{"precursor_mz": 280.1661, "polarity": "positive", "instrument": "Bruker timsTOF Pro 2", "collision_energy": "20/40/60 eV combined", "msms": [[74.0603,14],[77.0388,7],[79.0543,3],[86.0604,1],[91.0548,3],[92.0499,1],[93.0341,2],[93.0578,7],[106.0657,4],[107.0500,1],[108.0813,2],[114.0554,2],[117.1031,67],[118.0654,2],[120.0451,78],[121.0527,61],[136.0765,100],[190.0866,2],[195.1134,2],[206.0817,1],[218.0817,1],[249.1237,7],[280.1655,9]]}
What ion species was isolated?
[M+H]+
Determine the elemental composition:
C14H21N3O3
Best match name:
3-{2-[(2-methoxyphenyl)amino]-N-methylacetamido}-N-methylpropanamide
Deduced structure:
CNC(=O)CCN(C)C(=O)CNc1ccccc1OC
